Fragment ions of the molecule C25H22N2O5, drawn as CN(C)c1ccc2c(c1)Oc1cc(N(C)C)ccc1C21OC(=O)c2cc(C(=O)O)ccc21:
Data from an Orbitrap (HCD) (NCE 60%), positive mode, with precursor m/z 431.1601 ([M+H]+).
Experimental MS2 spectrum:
<pre>
371.139:4;
387.110:10;
387.170:4;
388.118:4;
415.129:100;
416.137:4;
431.160:73
</pre>
